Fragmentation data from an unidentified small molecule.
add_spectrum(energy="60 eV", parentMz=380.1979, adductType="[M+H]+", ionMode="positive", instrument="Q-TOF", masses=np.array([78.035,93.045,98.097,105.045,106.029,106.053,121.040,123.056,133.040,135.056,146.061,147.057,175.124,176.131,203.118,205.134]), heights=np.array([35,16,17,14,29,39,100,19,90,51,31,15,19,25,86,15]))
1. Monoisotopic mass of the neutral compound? 379.1896
2. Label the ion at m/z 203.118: C12H15N2O+
3. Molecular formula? C22H25N3O3
4. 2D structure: COC(=O)c1ccc2c(c1)CCN2C(=O)c1ccc(N2CCCCCC2)nc1
